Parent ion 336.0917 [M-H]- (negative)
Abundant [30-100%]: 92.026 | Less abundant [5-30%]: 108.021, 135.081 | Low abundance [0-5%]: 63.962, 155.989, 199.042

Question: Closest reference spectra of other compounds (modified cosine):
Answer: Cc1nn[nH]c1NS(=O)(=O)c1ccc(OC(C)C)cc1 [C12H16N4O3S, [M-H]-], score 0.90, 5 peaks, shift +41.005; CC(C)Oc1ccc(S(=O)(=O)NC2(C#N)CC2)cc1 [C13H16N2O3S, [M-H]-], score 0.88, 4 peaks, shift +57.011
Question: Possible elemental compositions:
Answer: C16H19NO5S (+1.7 ppm), C9H16F5N5OS (-1.8 ppm), C9H19F4N5S2 (-8.4 ppm), C12H23Cl2F2NO3 (-9.9 ppm); 76 CHNOPSFCl formulas within 10 ppm
Question: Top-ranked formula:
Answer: C16H19NO5S
Question: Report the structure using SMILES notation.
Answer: CCCOc1ccc(S(=O)(=O)Nc2c(O)cccc2CO)cc1
Question: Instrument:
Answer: Bruker timsTOF Pro 2
Question: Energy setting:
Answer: 60 eV
Question: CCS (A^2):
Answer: 178.1
